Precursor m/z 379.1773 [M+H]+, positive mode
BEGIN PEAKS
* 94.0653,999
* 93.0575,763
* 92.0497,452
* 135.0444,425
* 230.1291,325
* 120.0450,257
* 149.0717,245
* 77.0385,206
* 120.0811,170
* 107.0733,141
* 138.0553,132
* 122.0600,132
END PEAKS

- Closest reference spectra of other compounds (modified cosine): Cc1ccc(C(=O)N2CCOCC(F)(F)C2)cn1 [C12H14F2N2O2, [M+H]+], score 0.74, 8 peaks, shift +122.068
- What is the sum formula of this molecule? C21H22N4O3
- Assign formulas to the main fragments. 230.1291 C13H16N3O+; 149.0717 C8H9N2O+; 122.0600 C7H8NO+; 120.0450 C7H6NO+; 94.0653 C6H8N+; 93.0575 C6H7N+; 92.0497 C6H6N+; 77.0385 C6H5+
- Structural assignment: COc1ccccc1-c1nc(C2CCN(C(=O)c3ccnc(C)c3)CC2)no1
- Name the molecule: 4-{4-[5-(2-methoxyphenyl)-1,2,4-oxadiazol-3-yl]piperidine-1-carbonyl}-2-methylpyridine
- Instrument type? Bruker timsTOF Pro 2
- CE: 60 eV
- CCS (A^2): 198.1
